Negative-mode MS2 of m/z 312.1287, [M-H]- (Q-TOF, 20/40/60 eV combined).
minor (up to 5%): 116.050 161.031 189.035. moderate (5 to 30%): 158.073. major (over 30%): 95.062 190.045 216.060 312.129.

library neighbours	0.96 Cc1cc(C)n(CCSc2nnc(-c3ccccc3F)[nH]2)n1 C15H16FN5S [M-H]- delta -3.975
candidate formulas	C16H19N5S (-0.4 ppm), C14H21FN3O2P (+1.4 ppm), C9H24N5O3PS (+7.1 ppm); 32 CHNOPSFCl formulas within 10 ppm
formula	C16H19N5S
groups	thioether, benzene ring, pyrazole
smiles	Cc1ccc(-c2nnc(SCCn3nc(C)cc3C)[nH]2)cc1
